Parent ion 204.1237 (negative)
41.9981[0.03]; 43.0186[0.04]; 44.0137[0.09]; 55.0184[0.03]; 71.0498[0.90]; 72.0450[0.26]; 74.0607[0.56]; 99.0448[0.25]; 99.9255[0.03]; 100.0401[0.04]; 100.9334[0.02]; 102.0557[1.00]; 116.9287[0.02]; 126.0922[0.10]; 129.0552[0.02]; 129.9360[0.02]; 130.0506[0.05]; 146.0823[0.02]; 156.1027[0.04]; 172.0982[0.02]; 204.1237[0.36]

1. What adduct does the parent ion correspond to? [M-H]-
2. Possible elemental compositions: C9H19NO4 (-2.1 ppm), C10H20FNS (+4.5 ppm)
3. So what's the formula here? C9H19NO4
4. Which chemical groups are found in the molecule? amide; alcohol
5. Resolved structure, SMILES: CC(C)(CO)C(O)C(=O)NCCCO
6. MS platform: Orbitrap ID-X
7. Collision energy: 30% (normalized)
